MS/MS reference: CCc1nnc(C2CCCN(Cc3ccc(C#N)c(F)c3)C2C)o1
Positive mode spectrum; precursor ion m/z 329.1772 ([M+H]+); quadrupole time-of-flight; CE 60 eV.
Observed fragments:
79.055  25,
82.066  24 (C5H8N+),
98.061  27,
107.030  454 (C7H4F+),
108.027  100,
124.088  66,
134.041  999 (C8H5FN+),
153.103  80 (C8H13N2O+)
Collision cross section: 186.7
